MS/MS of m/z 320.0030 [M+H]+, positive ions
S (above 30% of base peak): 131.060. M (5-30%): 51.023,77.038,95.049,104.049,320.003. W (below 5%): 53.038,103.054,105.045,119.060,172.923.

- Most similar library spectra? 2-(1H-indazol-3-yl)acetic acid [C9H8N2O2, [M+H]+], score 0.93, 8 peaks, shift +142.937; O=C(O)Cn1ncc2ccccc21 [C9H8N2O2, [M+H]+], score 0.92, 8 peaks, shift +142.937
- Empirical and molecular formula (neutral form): C13H10BrN3O2
- Write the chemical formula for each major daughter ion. 131.060 C8H7N2+, 77.038 C6H5+, 51.023 C4H3+
- Suggested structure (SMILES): O=C(NCc1[nH]nc2ccccc12)c1ccc(Br)o1
- Compound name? 5-BROMO-N-[(1H-INDAZOL-3-YL)METHYL]FURAN-2-CARBOXAMIDE
- Instrument: Orbitrap ID-X, MSn scans merged into one pseudo-MS2
- CE: NCE 15/20/40/60 merged
